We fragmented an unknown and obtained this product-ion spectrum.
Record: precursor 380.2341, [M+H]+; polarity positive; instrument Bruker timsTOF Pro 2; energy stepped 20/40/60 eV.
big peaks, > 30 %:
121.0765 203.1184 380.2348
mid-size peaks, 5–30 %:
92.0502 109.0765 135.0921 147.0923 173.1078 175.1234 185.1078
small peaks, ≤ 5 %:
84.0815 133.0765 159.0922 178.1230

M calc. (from [M+H]+): 380.2341 - 1.0073 = 379.2268 Da
formula_candidates=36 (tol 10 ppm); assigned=C23H29N3O2; error=+2.2 ppm; rdbe=11
Explaining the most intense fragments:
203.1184 C12H15N2O+, loss of C11H15NO
185.1078 C12H13N2+, loss of C11H17NO2
175.1234 C11H15N2+, loss of C12H15NO2
173.1078 C11H13N2+, loss of C12H17NO2
147.0923 C9H11N2+, loss of C14H19NO2
121.0765 C7H9N2+, loss of C16H21NO2
92.0502 C6H6N+, loss of C17H24N2O2
Likely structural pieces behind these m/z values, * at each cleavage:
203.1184 *C(=O)C1CCN(c2ccc(C)cn2)CC1
175.1234 *C1CCN(c2ccc(C)cn2)CC1
173.1078 *C1CCN(c2ccc(C)cn2)CC1
92.0502 *c1ccc(C)cn1
Thus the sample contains 5-methyl-2-[4-(4-phenoxypiperidine-1-carbonyl)piperidin-1-yl]pyridine (C23H29N3O2), drawn as Cc1ccc(N2CCC(C(=O)N3CCC(Oc4ccccc4)CC3)CC2)nc1.
